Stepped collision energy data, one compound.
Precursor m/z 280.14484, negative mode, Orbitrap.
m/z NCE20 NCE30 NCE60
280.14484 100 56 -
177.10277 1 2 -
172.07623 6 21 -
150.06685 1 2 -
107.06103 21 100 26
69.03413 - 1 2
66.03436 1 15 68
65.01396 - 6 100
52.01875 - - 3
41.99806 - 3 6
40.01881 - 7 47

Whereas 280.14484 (C17H18N3O-) is the most intense fragment under gentle conditions, 65.01396 (C3HN2-) prevails under harsh ones.
What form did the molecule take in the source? [M-H]-
Formula: C17H19N3O
Candidate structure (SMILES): O=C(NC(c1ccccc1)C1CC1)c1cc(C2CC2)[nH]n1
